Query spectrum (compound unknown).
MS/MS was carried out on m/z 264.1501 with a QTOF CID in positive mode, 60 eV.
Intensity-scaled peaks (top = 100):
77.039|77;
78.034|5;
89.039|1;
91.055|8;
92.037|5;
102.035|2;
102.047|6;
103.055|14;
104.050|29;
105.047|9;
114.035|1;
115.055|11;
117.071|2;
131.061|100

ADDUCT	[M+H]+
DIAGNOSTIC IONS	91.055 = benzyl/tropylium, 77.039 = phenyl
FORMULA	C17H17N3
RDBE	11
GROUPS	secondary amine, benzene ring, pyrazole
SMILES	c1ccc2c(c1)CC2CNCc1cccc2cn[nH]c12
